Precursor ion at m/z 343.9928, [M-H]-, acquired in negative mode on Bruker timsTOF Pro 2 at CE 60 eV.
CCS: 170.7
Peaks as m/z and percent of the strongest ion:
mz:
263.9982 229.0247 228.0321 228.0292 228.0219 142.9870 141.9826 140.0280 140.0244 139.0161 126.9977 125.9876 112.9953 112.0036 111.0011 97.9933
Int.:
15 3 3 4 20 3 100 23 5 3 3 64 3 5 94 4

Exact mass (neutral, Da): 344.9993. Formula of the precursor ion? C14H12Cl2NO3S-. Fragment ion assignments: 140.0280 C7H7ClN-, 111.0011 C6H4Cl-. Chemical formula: C14H13Cl2NO3S. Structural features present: methoxy; aniline nitrogen; sulfonamide; benzene ring; aryl chloride. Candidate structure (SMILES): COc1ccc(Cl)cc1S(=O)(=O)Nc1cccc(Cl)c1C.
